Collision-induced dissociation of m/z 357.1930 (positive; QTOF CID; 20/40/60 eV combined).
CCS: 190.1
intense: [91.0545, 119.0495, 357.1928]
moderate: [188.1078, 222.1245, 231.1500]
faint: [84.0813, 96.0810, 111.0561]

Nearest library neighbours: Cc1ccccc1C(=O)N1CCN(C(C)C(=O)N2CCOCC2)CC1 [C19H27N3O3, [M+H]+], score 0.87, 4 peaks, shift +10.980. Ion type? [M+H]+. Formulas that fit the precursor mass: C19H24N4O3 (+2.5 ppm), C15H28F3N2O2P (+4.7 ppm), C16H30F2O4S (+6.8 ppm); 48 CHNOPSFCl formulas within 10 ppm. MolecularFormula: C19H24N4O3. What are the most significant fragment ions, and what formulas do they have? 231.1500 C14H19N2O+; 222.1245 C11H16N3O2+; 188.1078 C12H14NO+; 119.0495 C8H7O+; 91.0545 C7H7+. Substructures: amide, tertiary amine, benzene ring, piperidine. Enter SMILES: Cc1cc(NC(=O)CN2CCC(NC(=O)c3ccccc3C)CC2)no1.
